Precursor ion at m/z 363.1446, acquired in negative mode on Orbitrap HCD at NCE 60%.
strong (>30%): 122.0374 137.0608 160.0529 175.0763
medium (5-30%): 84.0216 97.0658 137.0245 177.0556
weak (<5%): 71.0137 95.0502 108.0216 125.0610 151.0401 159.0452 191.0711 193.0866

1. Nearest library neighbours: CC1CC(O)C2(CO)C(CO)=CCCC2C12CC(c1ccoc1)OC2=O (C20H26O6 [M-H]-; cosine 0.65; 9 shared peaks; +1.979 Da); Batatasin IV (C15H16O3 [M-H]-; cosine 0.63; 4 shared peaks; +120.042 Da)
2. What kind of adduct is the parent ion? [M-H]-
3. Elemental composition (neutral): C19H24O7
4. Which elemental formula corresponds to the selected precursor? C19H23O7-
